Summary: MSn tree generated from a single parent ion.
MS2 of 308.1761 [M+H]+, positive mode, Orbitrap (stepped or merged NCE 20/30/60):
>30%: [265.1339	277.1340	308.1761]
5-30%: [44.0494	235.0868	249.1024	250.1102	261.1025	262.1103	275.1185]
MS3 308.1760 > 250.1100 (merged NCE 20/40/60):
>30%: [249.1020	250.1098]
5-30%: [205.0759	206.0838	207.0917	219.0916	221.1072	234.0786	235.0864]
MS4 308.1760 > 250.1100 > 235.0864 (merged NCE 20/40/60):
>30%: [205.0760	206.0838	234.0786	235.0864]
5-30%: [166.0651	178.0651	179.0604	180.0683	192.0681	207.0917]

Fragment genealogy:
C19H22N3O+ -(C3H8N)-> C16H14N2O+ -(CH3)-> C15H11N2O+
- Proposed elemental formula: C19H21N3O
- Structure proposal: CN1CCC(=C2c3ccccc3CCn3c(C=O)cnc32)CC1
- Identity: Alcaftadine
